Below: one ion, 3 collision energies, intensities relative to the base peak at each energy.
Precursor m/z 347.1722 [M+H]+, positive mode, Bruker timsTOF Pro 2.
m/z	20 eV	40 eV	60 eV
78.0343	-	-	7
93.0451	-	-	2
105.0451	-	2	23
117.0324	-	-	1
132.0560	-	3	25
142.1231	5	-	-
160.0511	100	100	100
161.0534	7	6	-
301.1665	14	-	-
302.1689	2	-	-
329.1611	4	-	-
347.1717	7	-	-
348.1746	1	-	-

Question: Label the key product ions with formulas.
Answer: 301.1665 C16H21N4O2+; 160.0511 C8H6N3O+; 132.0560 C7H6N3+
Question: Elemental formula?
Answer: C17H22N4O4
Question: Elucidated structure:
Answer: CCOC1CC(NC(=O)c2cnn3ccc(C)nc23)(C(=O)O)C1(C)C
